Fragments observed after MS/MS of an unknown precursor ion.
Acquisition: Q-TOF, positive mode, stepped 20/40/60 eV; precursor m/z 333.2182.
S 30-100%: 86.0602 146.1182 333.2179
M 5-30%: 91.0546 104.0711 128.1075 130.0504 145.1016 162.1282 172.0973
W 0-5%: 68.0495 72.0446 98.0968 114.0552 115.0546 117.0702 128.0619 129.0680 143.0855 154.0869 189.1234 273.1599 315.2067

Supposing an [M+H]+ ion, M works out to 333.2182 - 1.0073 = 332.2109 Da.
Mass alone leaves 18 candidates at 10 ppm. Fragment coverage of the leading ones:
C19H28N2O3 +2.8 ppm, 99%
C13H29N6O2P +5.9 ppm, 85%
C12H25FN8O2 +7.4 ppm, 85%
Going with C19H28N2O3 here - most fragments fit it, +2.8 ppm off, RDBE 7.
Product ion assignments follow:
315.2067 C19H27N2O2+, loss of water (H2O)
172.0973 C8H14NO3+, loss of C11H15N
162.1282 C11H16N+, loss of C8H13NO3
146.1182 C7H16NO2+, loss of C12H13NO
145.1016 C11H13+, loss of C8H16N2O3
128.1075 C7H14NO+, loss of C12H15NO2
117.0702 C9H9+, loss of C10H20N2O3
91.0546 C7H7+, loss of C12H22N2O3; benzyl/tropylium
86.0602 C4H8NO+, loss of C15H21NO2
Pretty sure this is CC(O)CC1COCCN1C(=O)NCC1(Cc2ccccc2)CC1 - formula checks out as C19H28N2O3.
